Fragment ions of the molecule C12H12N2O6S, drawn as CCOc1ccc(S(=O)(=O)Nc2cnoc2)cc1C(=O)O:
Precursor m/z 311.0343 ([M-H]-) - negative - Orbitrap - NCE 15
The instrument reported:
strong (>30%): 175.051 185.027 [C8H9O3S-] 229.017 [C9H9O5S-]
medium (5-30%): 141.001 [C6H5O2S-] 145.040 168.996 [C7H5O3S-] 188.058 239.013 [C9H7N2O4S-] 252.020 [C10H8N2O4S-] 311.034 [C12H11N2O6S-]
